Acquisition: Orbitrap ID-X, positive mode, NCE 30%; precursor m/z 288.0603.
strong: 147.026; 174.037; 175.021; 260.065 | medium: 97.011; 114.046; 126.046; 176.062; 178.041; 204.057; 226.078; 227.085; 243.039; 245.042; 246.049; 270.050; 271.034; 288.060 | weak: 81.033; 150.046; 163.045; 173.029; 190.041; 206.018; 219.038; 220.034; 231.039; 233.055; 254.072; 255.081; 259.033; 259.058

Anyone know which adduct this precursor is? [M+H-H2O]+
What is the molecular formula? C14H12FN3O2S
Losses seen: H2O (water) to 270.050; CO (carbon monoxide) to 260.065
Ring/double-bond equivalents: 10
Structural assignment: OC(CNc1ncc(F)cn1)(c1ccoc1)c1cccs1
